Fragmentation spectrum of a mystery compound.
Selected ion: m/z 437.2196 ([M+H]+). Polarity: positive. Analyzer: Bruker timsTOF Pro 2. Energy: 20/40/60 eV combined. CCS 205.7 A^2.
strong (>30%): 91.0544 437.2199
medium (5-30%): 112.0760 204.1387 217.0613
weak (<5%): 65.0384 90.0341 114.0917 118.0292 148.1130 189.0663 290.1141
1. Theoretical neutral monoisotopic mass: 436.2111
2. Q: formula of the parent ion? C24H29N4O4+
3. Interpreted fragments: 217.0613 C11H9N2O3+; 204.1387 C13H18NO+; 91.0544 C7H7+
4. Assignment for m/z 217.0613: C11H9N2O3+
5. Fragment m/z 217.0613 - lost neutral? C13H20N2O
6. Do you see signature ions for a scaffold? 91.0544 = benzyl/tropylium
7. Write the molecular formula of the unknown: C24H28N4O4
8. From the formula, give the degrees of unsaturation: 13
9. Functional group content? amide; methoxy; tertiary amine; benzene ring
10. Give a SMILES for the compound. c1c(C(=O)NCC2CN(Cc3ccccc3)CCCO2)cccc1-c1nnc(COC)o1
11. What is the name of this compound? N-[(4-benzyl-1,4-oxazepan-2-yl)methyl]-3-[5-(methoxymethyl)-1,3,4-oxadiazol-2-yl]benzamide
